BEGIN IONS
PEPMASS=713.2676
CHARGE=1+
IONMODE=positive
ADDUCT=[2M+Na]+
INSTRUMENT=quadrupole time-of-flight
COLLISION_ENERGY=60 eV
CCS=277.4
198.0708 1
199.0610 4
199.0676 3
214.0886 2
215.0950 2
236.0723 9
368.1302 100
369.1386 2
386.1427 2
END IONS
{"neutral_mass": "345.1399", "formula": "C19H23NO3S", "smiles": "CC(C)(C)c1ccc(S(=O)(=O)NC2c3ccccc3CC2O)cc1", "name": "4-tert-butyl-N-(2-hydroxy-2,3-dihydro-1H-inden-1-yl)benzene-1-sulfonamide"}
